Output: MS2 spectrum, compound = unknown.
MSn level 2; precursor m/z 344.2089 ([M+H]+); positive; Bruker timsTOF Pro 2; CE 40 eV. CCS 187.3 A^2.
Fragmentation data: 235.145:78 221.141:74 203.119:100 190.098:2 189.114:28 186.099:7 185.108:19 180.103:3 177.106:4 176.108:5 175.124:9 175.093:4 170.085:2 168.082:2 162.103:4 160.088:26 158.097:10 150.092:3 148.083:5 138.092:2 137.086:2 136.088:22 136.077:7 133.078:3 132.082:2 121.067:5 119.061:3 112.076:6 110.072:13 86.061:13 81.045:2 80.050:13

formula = C18H25N5O2
groups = methoxy, tertiary amine, pyrrolidine
smiles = COC1CC(c2nc(C3CC3)n[nH]2)N(Cc2noc3c2CCCC3)C1
